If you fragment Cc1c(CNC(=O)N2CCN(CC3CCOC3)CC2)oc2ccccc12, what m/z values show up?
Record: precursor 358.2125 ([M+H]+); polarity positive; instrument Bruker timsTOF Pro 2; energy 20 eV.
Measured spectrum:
STRONG: 171.150 [C9H19N2O+] | MEDIUM: 226.156 [C11H20N3O2+]	197.130 [C10H17N2O2+]	145.066 [C10H9O+]
Collision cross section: 249.1
